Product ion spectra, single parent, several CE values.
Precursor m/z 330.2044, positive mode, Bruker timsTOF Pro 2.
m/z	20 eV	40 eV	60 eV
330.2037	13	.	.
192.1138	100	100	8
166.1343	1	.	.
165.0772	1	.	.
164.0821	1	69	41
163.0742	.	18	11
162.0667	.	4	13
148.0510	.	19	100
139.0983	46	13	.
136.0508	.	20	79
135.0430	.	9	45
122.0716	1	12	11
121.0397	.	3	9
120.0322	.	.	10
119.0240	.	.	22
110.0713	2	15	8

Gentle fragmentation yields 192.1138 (C10H14N3O+) as the main ion, while stronger fragmentation makes 148.0510 (C7H6N3O+) the main ion.
1. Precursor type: [M+H]+
2. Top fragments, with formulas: 192.1138 C10H14N3O+, 164.0821 C8H10N3O+, 162.0667 C8H8N3O+, 148.0510 C7H6N3O+, 139.0983 C6H11N4+, 136.0508 C6H6N3O+, 122.0716 C6H8N3+, 120.0322 C4H2N5+
3. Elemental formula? C16H23N7O
4. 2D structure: CCN(CC)c1ccc(NC(=O)NCc2nncn2C2CC2)cn1
